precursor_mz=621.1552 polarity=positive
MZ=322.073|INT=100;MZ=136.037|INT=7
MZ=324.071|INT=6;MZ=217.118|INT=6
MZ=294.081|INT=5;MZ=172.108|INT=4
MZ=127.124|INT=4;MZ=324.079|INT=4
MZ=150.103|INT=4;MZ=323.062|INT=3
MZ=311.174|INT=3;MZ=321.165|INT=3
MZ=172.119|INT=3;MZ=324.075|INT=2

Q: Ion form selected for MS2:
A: [2M+Na]+
Q: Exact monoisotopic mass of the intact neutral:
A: 299.0827
Q: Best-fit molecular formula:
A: C13H17NO5S
Q: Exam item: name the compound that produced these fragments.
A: (2S)-1-(2-methoxy-5-methylbenzenesulfonyl)pyrrolidine-2-carboxylic acid
Q: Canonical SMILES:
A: C1CCN(S(=O)(=O)c2cc(C)ccc2OC)C1C(=O)O
Q: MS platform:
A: Bruker timsTOF Pro 2
Q: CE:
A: 60 eV
Q: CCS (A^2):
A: 239.7
